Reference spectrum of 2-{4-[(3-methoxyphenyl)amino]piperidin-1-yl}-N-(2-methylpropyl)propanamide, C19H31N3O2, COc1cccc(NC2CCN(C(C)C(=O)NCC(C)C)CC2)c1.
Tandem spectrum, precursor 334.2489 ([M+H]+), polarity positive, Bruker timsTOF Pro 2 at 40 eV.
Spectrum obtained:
major:
98.097 [C6H12N+],110.097 [C7H12N+],176.108 [C11H14NO+]
moderate:
86.097 [C5H12N+],100.113 [C6H14N+],112.113 [C7H14N+],211.182 [C12H23N2O+],233.166 [C14H21N2O+]
Collision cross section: 190.5
